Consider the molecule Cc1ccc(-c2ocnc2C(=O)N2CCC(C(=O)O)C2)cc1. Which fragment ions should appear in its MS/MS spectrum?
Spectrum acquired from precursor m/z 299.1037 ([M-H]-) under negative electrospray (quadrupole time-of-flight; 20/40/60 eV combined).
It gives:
#mass, Abundance, assignment
130.066, 999, C9H8N-
158.061, 917, C10H8NO-
299.103, 602, C16H15N2O4-
255.114, 347, C15H15N2O2-
129.058, 93, 
Collision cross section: 180.2
